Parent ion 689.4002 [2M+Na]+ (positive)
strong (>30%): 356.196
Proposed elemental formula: C18H27N3O3. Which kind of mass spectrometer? Bruker timsTOF Pro 2. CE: 40 eV. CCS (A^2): 258.5.
